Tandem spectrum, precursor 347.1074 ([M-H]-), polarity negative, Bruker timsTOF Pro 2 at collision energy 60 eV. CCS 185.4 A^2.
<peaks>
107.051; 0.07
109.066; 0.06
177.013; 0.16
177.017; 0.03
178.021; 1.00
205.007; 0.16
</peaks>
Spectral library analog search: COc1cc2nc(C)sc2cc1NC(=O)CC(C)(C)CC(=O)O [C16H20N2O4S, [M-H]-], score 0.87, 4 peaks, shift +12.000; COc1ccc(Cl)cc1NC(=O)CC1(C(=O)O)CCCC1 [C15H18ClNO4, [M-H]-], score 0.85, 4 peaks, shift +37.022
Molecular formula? C17H20N2O4S
Main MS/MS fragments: 205.007 C9H5N2O2S-; 178.021 C8H6N2OS-; 177.013 C8H5N2OS-; 109.066 C7H9O-; 107.051 C7H7O-
Degrees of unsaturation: 9
Putative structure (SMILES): C1CCCC1(CC(=O)Nc1cc2sc(C)nc2cc1OC)C(=O)O
Identify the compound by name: 1-{[(5-methoxy-2-methyl-1,3-benzothiazol-6-yl)carbamoyl]methyl}cyclopentane-1-carboxylic acid
